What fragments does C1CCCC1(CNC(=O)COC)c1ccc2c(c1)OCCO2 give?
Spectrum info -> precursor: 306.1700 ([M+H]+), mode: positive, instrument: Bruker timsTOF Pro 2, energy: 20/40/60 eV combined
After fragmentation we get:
77.0393:7[C6H5+] 79.0549:3[C6H7+] 81.0706:8[C6H9+] 90.0557:10[C3H8NO2+] 103.0550:2[C8H7+] 105.0339:4[C7H5O+] 121.0652:5[C8H9O+] 123.0445:10[C7H7O2+] 131.0497:2[C9H7O+] 149.0603:100[C9H9O2+] 170.1180:14[C9H16NO2+] 217.1228:16[C14H17O2+] 306.1705:7[C17H24NO4+]
